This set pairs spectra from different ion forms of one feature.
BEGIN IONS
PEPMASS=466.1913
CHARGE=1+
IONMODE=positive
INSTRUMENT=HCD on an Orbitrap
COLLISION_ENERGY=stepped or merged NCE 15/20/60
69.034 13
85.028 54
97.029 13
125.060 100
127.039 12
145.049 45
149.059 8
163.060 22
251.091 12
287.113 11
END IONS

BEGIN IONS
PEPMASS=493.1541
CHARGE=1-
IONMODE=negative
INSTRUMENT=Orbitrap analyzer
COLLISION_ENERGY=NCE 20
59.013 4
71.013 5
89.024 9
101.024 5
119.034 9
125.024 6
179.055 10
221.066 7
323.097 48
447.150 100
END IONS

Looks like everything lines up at 448.1575 from 466.1913 as [M+NH4]+; 448.1559 from 493.1541 as [M+HCOO]- neutral.
Formula: C19H28O12
Fragments: from the [M+NH4]+ precursor, 163.060 C6H11O5+, 145.049 C6H9O4+, 125.060 C7H9O2+, 85.028 C4H5O2+, 69.034 C4H5O+
Class: Organooxygen compounds
Name: Orcinol gentiobioside
Smiles: Cc1cc(O)cc(OC2OC(COC3OC(CO)C(O)C(O)C3O)C(O)C(O)C2O)c1
